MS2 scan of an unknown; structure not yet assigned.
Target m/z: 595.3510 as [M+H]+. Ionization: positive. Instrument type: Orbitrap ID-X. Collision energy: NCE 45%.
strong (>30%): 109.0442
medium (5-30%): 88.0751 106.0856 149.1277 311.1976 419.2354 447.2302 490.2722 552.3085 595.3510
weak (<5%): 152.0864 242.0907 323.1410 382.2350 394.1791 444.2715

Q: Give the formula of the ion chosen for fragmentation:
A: C31H44FN8O3+
Q: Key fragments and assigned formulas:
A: 490.2722 C27H33FN7O+; 447.2302 C25H28FN6O+; 419.2354 C24H28FN6+; 109.0442 C7H6F+; 106.0856 C4H12NO2+
Q: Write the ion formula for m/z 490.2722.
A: C27H33FN7O+
Q: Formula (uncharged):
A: C31H43FN8O3
Q: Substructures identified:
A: amide; primary amine; aniline nitrogen; benzene ring; aryl fluoride
Q: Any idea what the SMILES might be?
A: NCCOCCOCCNC(=O)Cc1ccc(Nc2nc(NCc3ccc(F)cc3)nc(NCC3CCCCC3)n2)cc1
Q: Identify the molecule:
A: AP-III-a4
